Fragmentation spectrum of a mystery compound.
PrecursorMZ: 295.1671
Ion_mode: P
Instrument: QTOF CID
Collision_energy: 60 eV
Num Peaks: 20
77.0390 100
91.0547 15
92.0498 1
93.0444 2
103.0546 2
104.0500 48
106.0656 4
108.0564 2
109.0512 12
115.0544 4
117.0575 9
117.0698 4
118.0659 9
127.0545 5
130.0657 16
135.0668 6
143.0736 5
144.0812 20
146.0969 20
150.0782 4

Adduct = [M+H]+
Formula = C16H18N6
Groups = aniline nitrogen, benzene ring, pyrrolidine, pyrimidine
Smiles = Cc1cc(NC2CCN(c3ccccc3)C2)n2ncnc2n1
